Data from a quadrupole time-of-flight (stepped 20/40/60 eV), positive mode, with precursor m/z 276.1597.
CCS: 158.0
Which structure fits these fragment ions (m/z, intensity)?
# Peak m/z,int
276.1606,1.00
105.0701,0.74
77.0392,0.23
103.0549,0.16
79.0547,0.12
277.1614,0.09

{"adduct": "[M+H-H2O]+", "formula": "C16H23NO4", "smiles": "C(O)C1CC(OC)CN1C(=O)COCCc1ccccc1"}
